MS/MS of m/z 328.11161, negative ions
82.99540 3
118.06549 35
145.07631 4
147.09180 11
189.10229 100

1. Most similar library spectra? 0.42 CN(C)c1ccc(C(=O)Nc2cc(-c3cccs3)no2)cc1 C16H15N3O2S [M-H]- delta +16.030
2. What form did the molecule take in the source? [M-H]-
3. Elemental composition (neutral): C17H19N3O2S
4. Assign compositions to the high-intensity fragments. 189.10229 C11H13N2O-, 147.09180 C9H11N2-, 145.07631 C9H9N2-, 118.06549 C8H8N-, 82.99540 C4H3S-
5. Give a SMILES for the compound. CC(=O)N1CCc2ccc(NC(=O)NCc3cccs3)cc2C1
6. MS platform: Orbitrap ID-X
7. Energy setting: 60% (normalized)
